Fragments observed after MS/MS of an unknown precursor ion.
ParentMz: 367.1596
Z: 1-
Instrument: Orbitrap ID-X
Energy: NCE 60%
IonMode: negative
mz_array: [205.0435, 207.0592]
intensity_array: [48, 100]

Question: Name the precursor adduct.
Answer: [M-H]-
Question: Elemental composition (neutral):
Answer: C20H24N4OS
Question: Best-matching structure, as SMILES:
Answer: Cc1sc2nc(C(C)N3CC(N)C(c4ccccc4)C3)[nH]c(=O)c2c1C
